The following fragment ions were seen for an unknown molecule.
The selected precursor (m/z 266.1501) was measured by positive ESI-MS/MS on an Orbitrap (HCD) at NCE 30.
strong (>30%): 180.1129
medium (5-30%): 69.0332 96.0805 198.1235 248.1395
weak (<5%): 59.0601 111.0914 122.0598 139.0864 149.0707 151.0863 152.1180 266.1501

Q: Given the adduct [M+H]+, what is the neutral mass? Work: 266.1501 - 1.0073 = 265.1428 Da.
Even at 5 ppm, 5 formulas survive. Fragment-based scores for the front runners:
C13H19N3O3 +0.7 ppm, 100%
C11H21F2N3S +1.5 ppm, 25%
C10H20FN3O4 -3.6 ppm, 35%
C8H20ClN7O +3.9 ppm, 82%
C7H20N7O2P +4.6 ppm, 94%
Record: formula C13H19N3O3; mass accuracy +0.7 ppm; RDBE 6; chosen by fragment support.
Consistent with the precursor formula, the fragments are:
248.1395 C13H18N3O2+, loss of water (H2O)
198.1235 C9H16N3O2+, loss of C4H4O
180.1129 C9H14N3O+, loss of C4H6O2
122.0598 C7H8NO+, loss of C6H12N2O2
96.0805 C6H10N+, loss of C7H10N2O3
69.0332 C4H5O+, loss of C9H15N3O2
Pieces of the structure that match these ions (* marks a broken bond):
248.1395 *C1(Cc2nc(C)no2)CCCN(C(=O)C2CC2)C1
198.1235 *N1CCCC(O)(Cc2nc(C)no2)C1
180.1129 *N1CCCC(*)(Cc2nc(C)no2)C1
69.0332 *C(=O)C1CC1
Identified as C1CCN(C(=O)C2CC2)CC1(O)Cc1nc(C)no1 (molecular formula C13H19N3O3).
